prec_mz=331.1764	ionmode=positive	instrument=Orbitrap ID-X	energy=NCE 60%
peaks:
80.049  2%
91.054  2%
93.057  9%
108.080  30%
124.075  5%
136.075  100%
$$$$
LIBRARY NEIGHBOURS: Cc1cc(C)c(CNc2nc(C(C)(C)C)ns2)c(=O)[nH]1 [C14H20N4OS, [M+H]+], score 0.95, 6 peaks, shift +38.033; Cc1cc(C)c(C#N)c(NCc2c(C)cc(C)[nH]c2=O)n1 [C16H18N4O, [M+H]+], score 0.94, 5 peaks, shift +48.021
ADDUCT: [M+H]+
FORMULA: C17H22N4O3
GROUPS: amide, pyridine, pyrazole
SMILES: Cc1cc(C)c(CNC(=O)c2n[nH]c3c2CC(C)OC3C)c(=O)[nH]1
